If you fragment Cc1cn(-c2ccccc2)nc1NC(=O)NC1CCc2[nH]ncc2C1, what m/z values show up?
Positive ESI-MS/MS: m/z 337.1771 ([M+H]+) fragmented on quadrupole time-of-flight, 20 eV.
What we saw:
Abundant [above 30% of base peak]	121.077 337.178
Less abundant [5-30%]	138.103 174.103 200.082 217.109
